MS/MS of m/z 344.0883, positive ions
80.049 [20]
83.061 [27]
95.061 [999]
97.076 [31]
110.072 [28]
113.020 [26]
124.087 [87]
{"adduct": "[M+H]+", "candidate_formulas": "C9H10F5N7O2 (-1.7 ppm), C14H15F2N3O3S (+2.3 ppm), C13H17ClF3NO4 (+3.5 ppm), C12H12F3N7S (-4.9 ppm), C12H9N9O4 (+9.5 ppm); 89 CHNOPSFCl formulas within 10 ppm", "formula": "C14H15F2N3O3S", "precursor_ion": "C14H16F2N3O3S+", "fragments": "124.087 C6H10N3+; 97.076 C5H9N2+; 95.061 C5H7N2+", "rdbe": "8", "smiles": "CN(Cc1cnn(C)c1)C(=O)CS(=O)(=O)c1ccc(F)c(F)c1", "instrument": "Bruker timsTOF Pro 2", "collision_energy": "60 eV", "ccs": "173.6"}
